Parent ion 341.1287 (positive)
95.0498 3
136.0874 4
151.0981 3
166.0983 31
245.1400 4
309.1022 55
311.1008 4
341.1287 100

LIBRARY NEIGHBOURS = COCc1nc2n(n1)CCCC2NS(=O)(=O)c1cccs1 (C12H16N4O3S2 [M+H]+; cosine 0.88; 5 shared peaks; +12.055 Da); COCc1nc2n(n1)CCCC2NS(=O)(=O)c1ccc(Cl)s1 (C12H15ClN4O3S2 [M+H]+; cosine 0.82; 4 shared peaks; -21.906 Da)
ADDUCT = [M+H]+
CANDIDATE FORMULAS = C15H21F4O2P (-0.3 ppm), C14H20N4O4S (+2.6 ppm), C20H21O3P (-4.1 ppm), C15H13FN8O (+5.3 ppm), C16H18F2N2O4 (-6.0 ppm); 71 CHNOPSFCl formulas within 10 ppm
FORMULA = C14H20N4O4S
FRAGMENTS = 309.1022 C13H17N4O3S+, 166.0983 C8H12N3O+, 136.0874 C7H10N3+, 95.0498 C6H7O+
SMILES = O(C)Cc1nc2n(n1)CCCC2NS(=O)(=O)c1cc(C)oc1C
INSTRUMENT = Bruker timsTOF Pro 2
COLLISION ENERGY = 20 eV
CCS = 178.4
